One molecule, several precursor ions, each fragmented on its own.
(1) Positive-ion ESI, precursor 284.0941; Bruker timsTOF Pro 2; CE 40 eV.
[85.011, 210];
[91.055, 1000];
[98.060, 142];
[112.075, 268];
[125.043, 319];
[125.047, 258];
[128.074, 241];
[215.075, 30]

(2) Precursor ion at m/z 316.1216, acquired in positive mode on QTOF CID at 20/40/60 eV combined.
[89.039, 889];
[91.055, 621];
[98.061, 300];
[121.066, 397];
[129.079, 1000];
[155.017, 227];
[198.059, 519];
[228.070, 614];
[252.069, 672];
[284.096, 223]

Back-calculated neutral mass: 315.1130 from 284.0941 as [M+H-CH3OH]+, 315.1143 from 316.1216 as [M+H]+.
1. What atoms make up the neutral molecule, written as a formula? C14H21NO5S
2. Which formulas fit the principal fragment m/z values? from the [M+H-CH3OH]+ precursor, 112.075 C6H10NO+; 98.060 C5H8NO+; 91.055 C7H7+
3. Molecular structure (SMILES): COCc1cccc(S(=O)(=O)N2CCOC(COC)C2)c1
